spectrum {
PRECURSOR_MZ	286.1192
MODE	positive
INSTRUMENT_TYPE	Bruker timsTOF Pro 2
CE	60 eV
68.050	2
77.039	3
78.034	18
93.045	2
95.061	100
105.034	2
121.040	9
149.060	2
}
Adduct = [M+H]+
Diagnostic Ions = 77.039 = phenyl
Formula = C15H15N3O3
Rdbe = 10
Smiles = c12cccc(CNC(=O)Nc3ccncc3)c1OCCO2
